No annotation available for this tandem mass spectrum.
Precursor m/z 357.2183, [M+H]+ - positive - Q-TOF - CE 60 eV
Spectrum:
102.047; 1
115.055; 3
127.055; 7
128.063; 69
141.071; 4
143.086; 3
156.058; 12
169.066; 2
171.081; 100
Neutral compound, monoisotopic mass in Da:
356.2100
Assign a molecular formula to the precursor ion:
C21H29N2O3+
Suggest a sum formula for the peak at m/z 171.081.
C12H11O+
Neutral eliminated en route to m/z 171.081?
C9H18N2O2
Identify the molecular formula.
C21H28N2O3
Report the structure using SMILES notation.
COc1ccc(CN2CCCC(O)(CC(=O)N(C)C)C2)c2ccccc12
Name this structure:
2-{3-hydroxy-1-[(4-methoxynaphthalen-1-yl)methyl]piperidin-3-yl}-N,N-dimethylacetamide
